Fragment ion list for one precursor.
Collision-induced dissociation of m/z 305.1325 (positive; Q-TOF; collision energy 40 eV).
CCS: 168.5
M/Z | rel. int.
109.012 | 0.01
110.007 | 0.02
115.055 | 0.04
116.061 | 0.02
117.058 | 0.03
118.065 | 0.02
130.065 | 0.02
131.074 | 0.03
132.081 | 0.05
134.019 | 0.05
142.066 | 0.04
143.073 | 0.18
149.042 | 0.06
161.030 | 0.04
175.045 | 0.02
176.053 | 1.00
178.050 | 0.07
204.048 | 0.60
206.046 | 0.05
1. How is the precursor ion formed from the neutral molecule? [M+H]+
2. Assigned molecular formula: C16H20N2O2S
3. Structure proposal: Cc1sc(-n2cccc2)c(C(=O)NC2CCOCC2)c1C
